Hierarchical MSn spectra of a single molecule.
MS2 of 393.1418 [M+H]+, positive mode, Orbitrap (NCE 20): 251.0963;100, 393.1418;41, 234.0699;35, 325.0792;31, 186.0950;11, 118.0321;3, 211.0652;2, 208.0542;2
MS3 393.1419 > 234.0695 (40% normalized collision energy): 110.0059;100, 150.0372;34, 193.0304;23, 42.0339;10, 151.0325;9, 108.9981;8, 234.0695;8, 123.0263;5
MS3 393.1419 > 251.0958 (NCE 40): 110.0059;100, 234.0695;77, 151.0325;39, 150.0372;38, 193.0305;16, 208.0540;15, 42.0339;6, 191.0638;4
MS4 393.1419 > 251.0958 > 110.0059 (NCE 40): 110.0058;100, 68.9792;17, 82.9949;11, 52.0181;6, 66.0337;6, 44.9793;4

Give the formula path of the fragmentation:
C18H25N4O2S2+ -(C7H13NOS)-> C11H12N3OS+
C18H25N4O2S2+ -(C7H10OS)-> C11H15N4OS+ -(C6H11N3O)-> C5H4NS+
1. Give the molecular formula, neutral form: C18H24N4O2S2
2. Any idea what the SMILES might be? O=C(CSC1CCCC1)NCCn1nc(-c2cccs2)n(C2CC2)c1=O
